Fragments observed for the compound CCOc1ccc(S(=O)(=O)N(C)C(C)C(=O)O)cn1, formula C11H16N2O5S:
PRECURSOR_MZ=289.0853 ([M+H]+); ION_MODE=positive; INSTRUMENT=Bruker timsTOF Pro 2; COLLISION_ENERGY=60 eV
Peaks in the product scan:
+++ (over 30%) at m/z 95.037 [C5H5NO+].
++ (5 to 30%) at m/z 76.018 [C5H2N+]	77.026 [C5H3N+]	78.034 [C5H4N+].
+ (up to 5%) at m/z 79.018 [C5H3O+]	94.029 [C5H4NO+]	112.040	123.055.
CCS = 161.7
